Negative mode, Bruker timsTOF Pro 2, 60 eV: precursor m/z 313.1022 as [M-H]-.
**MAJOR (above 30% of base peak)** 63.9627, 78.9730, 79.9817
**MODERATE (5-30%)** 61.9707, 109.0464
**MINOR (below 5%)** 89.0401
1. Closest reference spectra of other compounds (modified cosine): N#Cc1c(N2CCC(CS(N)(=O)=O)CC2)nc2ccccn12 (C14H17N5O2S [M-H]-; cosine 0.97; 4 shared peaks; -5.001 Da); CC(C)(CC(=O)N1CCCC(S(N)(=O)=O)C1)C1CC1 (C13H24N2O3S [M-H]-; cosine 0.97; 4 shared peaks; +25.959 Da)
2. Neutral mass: 314.1100
3. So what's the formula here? C14H19FN2O3S
4. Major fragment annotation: 79.9817 H2NO2S-, 78.9730 HNO2S-, 63.9627 O2S-
5. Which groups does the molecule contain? amide, sulfonamide, benzene ring, piperidine, aryl fluoride
6. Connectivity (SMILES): Cc1ccc(F)c(C(=O)N2CCCC(CS(N)(=O)=O)C2)c1
7. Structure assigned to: [1-(2-fluoro-5-methylbenzoyl)piperidin-3-yl]methanesulfonamide
